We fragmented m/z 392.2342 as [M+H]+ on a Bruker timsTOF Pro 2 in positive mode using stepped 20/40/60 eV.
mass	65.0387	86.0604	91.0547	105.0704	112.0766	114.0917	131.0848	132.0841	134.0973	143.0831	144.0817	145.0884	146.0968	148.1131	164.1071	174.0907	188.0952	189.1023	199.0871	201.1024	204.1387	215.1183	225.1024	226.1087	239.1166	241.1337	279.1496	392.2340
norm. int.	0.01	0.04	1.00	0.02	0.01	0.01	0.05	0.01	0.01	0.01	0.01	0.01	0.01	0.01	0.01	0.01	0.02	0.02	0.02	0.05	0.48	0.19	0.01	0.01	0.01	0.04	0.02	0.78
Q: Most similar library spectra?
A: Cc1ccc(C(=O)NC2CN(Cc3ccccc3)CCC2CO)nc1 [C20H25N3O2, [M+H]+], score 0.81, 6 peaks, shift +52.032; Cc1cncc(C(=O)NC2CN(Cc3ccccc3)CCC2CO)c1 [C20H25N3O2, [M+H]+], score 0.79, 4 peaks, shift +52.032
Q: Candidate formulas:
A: C11H28F3N9O3 (+0.5 ppm), C17H34F4NO2P (+1.5 ppm), C24H29N3O2 (+2.4 ppm); 45 CHNOPSFCl formulas within 10 ppm
Q: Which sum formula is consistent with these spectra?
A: C24H29N3O2
Q: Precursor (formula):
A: C24H30N3O2+
Q: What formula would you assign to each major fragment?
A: 215.1183 C13H15N2O+, 204.1387 C13H18NO+, 201.1024 C12H13N2O+, 131.0848 C10H11+, 91.0547 C7H7+
Q: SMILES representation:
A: Cc1coc(-c2cc(NC(C)C3CN(Cc4ccccc4)CCO3)ccc2C)n1
Q: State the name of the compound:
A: N-[1-(4-benzylmorpholin-2-yl)ethyl]-4-methyl-3-(4-methyl-1,3-oxazol-2-yl)aniline
